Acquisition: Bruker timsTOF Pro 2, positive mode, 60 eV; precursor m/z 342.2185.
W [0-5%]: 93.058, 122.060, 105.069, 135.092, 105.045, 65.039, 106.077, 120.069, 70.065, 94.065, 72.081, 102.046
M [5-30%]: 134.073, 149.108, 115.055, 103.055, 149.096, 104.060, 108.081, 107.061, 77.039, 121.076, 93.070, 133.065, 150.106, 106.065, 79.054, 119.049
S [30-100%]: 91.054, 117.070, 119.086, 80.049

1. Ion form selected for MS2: [M+H]+
2. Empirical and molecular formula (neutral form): C20H27N3O2
3. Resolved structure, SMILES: C(C)C(c1ccncc1)N(C)C(=O)NC(C)c1cc(C)ccc1OC
4. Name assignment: 3-[1-(2-methoxy-5-methylphenyl)ethyl]-1-methyl-1-[1-(pyridin-4-yl)propyl]urea
